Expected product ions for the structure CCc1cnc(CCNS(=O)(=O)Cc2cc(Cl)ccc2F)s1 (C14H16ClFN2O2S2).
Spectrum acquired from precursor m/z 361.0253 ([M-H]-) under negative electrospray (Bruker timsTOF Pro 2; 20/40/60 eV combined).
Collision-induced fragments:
strong (>30%): 126.039 201.974 293.052
medium (5-30%): 124.022 154.007 361.026
weak (<5%): 91.981 110.007 341.019
Collision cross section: 179.2
